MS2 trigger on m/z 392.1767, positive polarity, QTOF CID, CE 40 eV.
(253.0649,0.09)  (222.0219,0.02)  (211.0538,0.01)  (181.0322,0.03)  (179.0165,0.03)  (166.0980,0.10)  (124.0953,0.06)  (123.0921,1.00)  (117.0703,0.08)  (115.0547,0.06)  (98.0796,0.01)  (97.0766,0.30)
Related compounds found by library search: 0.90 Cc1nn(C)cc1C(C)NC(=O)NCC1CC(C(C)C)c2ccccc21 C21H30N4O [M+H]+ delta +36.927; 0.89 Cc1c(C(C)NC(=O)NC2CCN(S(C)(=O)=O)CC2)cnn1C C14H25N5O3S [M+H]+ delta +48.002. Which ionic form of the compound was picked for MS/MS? [M+H]+. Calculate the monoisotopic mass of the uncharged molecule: 391.1678. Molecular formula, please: C18H25N5O3S. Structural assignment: CNS(=O)(=O)c1cccc2c1CCN(C(=O)NC(C)c1cnn(C)c1C)C2. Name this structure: N-[1-(1,5-dimethyl-1H-pyrazol-4-yl)ethyl]-5-(methylsulfamoyl)-1,2,3,4-tetrahydroisoquinoline-2-carboxamide.
